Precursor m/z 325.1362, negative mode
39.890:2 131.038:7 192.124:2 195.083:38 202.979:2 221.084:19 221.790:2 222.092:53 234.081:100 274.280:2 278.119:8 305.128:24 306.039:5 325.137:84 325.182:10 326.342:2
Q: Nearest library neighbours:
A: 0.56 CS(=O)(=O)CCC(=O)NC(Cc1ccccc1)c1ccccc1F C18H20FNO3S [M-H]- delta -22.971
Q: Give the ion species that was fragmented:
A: [M-H]-
Q: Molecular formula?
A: C19H19FN2O2
Q: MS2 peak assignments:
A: 305.128 C19H17N2O2-; 278.119 C18H16NO2-; 234.081 C12H11FN2O2-; 222.092 C15H12NO-; 221.084 C15H11NO-
Q: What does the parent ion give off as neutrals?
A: FH (hydrogen fluoride) to 305.128
Q: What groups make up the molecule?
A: amide, lactam, benzene ring, aryl fluoride
Q: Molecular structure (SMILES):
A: O=C1CCC(C(=O)NC(Cc2ccccc2)c2ccccc2F)N1
Q: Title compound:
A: N-[1-(2-fluorophenyl)-2-phenylethyl]-5-oxopyrrolidine-2-carboxamide
Q: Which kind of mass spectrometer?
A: Bruker timsTOF Pro 2
Q: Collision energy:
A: 20/40/60 eV combined
